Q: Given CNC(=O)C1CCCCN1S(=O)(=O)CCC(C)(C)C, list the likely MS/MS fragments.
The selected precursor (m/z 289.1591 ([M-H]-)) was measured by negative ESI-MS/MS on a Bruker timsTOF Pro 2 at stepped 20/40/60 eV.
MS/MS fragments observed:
205.0637:0.053 <C7H13N2O3S->
149.0642:1.000 <C6H13O2S->
141.1036:0.081 <C7H13N2O->
63.9633:0.135 <O2S->
Ion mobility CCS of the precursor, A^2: 168.6
